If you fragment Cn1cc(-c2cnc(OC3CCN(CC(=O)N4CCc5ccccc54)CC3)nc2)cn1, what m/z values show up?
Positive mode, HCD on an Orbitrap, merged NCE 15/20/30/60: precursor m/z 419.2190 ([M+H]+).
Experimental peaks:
42.034 2 C2H4N+
69.069 2 C5H9+
71.085 4 C5H11+
85.101 3
96.080 57 C6H10N+
98.096 8 C6H12N+
124.075 3 C7H10NO+
132.080 71 C9H10N+
149.023 5
243.149 100 C15H19N2O+
270.127 3
419.219 22 C23H27N6O2+
